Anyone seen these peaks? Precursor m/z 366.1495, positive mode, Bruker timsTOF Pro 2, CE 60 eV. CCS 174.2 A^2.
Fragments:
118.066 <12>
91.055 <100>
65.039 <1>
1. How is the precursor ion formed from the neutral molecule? [M+H]+
2. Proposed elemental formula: C17H23N3O4S
3. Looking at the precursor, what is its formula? C17H24N3O4S+
4. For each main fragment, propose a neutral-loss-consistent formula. 118.066 C8H8N+; 91.055 C7H7+
5. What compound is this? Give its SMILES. N1(Cc2ccc(CNS(=O)(=O)c3c(C)noc3C)cc2)CCOCC1
